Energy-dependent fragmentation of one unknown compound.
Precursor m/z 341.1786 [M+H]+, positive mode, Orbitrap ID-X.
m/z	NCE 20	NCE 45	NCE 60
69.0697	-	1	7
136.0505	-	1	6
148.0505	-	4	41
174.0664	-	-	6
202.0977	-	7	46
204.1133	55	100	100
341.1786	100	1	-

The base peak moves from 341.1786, C16H23F2N4O2+, at the lowest energy to 204.1133, C11H14N3O+, at the highest.
Annotate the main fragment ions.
204.1133 C11H14N3O+; 202.0977 C11H12N3O+; 148.0505 C7H6N3O+
Elemental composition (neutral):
C16H22F2N4O2
Enter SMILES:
O=C(Nc1ccc(N2CCCCC2)nc1)N1CCOCC(F)(F)C1
